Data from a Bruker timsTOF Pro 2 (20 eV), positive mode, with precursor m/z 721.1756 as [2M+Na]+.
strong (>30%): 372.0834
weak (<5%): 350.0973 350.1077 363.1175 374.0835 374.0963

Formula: C15H15F4NO4
